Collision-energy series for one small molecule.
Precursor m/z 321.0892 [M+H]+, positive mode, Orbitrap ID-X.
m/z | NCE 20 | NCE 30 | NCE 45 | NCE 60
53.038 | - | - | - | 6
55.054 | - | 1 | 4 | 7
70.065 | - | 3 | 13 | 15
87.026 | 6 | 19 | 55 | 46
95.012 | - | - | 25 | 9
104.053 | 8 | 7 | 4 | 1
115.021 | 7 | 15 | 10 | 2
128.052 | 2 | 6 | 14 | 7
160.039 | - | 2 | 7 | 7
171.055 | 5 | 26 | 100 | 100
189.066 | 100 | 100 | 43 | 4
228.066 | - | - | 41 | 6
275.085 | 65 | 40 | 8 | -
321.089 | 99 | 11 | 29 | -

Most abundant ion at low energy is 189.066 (C10H9N2O2+); at high energy it is 171.055 (C10H7N2O+).
fragments	275.085 C14H15N2O2S+; 189.066 C10H9N2O2+; 171.055 C10H7N2O+; 128.052 C6H10NS+; 115.021 C5H7OS+; 95.012 C5H3O2+; 87.026 C4H7S+; 70.065 C4H8N+
formula	C15H16N2O4S
smiles	CC1(C)SC(CN2C(=O)c3ccccc3C2=O)NC1C(=O)O
